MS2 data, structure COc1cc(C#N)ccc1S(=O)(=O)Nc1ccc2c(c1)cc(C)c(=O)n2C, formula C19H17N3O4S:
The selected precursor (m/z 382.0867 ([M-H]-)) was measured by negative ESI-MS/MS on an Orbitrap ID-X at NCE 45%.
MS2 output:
strong (>30%): 276.0894 302.0923 303.1001
medium (5-30%): 133.0165 186.0793 187.0872 [C11H11N2O-] 271.0741 286.0975
